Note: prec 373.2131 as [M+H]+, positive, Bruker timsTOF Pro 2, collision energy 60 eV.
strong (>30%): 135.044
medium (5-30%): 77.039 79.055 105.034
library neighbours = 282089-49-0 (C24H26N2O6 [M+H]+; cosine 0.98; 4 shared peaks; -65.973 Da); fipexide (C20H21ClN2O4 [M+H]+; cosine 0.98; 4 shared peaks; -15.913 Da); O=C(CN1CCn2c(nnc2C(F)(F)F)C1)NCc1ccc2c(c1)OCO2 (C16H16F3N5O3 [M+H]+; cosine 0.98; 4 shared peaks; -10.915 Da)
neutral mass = 372.2049
candidate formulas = C17H35F2O2PS (-1.4 ppm), C13H30ClFN6O3 (+1.7 ppm), C18H35ClF2OS (-1.9 ppm), C21H28N2O4 (+2.5 ppm); 55 CHNOPSFCl formulas within 10 ppm
formula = C21H28N2O4
fragments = 135.044 C8H7O2+, 105.034 C7H5O+, 77.039 C6H5+
smiles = CN1CCC(C(=O)N(Cc2ccc3c(c2)OCO3)C2CCCCC2)CC1=O
name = N-[(1,3-dioxaindan-5-yl)methyl]-N-cyclohexyl-1-methyl-2-oxopiperidine-4-carboxamide
